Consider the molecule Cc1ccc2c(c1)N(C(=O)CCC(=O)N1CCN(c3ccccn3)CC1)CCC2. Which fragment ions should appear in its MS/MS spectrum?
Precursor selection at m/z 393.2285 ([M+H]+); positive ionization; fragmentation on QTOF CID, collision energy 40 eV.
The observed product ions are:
121.0766:71 126.0557:129 147.0923:999 148.0903:133 202.1231:39 218.1296:128 230.1183:303 246.1245:326
